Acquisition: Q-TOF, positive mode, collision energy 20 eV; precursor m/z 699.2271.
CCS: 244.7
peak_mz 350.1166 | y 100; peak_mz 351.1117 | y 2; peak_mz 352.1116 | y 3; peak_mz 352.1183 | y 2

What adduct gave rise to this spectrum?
[2M+H]+
Top-ranked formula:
C16H19N3O4S
What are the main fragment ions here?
350.1166 C16H20N3O4S+
